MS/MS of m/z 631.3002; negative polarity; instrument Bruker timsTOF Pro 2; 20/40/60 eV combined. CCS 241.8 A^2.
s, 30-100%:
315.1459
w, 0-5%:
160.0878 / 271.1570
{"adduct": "[2M-H]-", "neutral_mass": "316.1535", "formula": "C16H20N4O3", "precursor_ion": "C32H39N8O6-", "fragments": "315.1459 C16H19N4O3-; 160.0878 C9H10N3-", "rdbe": "9", "smiles": "Cc1cc(C)n2nc(C)c(C(=O)N3CCC(C(=O)O)CC3)c2n1"}
